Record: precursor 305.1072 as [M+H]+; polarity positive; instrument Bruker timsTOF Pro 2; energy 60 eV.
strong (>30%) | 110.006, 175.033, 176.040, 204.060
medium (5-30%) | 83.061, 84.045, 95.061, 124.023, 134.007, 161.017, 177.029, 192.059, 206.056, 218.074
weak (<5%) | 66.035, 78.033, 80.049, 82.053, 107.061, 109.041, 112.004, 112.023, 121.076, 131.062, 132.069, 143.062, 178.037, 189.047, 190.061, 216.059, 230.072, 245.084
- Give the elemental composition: C14H16N4O2S
- Inferred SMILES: n1c(C)cc(N2CC(=O)NC(CO)C2)nc1-c1cccs1
